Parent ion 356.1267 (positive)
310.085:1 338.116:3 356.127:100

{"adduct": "[M+H]+", "neutral_mass": "355.1200", "candidate_formulas": "C18H18ClN5O (-1.6 ppm), C13H18ClF4N5 (+2.1 ppm), C14H24F2NO3PS (+3.3 ppm), C23H17NO3 (-4.0 ppm); 39 CHNOPSFCl formulas within 5 ppm", "formula": "C18H18ClN5O", "fragments": "338.116 C18H17ClN5+", "class": "Benzenoids > Benzene and substituted derivatives > Aniline and substituted anilines", "smiles": "OCCCNc1cc(-c2ccnc(Nc3cccc(Cl)c3)n2)ccn1", "instrument": "Orbitrap ID-X", "collision_energy": "20% (normalized)"}
